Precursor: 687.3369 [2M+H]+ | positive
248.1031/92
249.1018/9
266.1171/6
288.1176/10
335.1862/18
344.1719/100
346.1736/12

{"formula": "C17H21N5O3", "smiles": "C1C(=O)N(C2CC2)C(c2cnn(C)c2C)C1C(=O)Nc1nocc1C", "instrument": "Bruker timsTOF Pro 2", "collision_energy": "20 eV", "ccs": "256.8"}
